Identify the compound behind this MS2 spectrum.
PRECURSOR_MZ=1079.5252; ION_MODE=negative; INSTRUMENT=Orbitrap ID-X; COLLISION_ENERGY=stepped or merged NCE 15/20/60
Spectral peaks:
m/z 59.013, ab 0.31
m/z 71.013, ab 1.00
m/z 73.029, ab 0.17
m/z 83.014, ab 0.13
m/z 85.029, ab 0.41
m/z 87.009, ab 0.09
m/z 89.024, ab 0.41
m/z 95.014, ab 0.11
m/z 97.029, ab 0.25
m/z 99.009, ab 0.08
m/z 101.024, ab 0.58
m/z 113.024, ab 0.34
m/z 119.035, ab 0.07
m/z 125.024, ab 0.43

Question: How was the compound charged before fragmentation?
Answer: [M+HCOO]-
Question: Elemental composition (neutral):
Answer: C50H82O22
Question: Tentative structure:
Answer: CC1CCC2(OC1)OC1CC3C4CCC5CC(OC6OC(CO)C(OC7OC(COC8OCC(O)C(O)C8O)C(OC8OC(CO)C(O)C(O)C8O)C(O)C7O)C(O)C6O)CCC5(C)C4CCC3(C)C1C2C
Question: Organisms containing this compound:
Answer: Asparagus filicinus
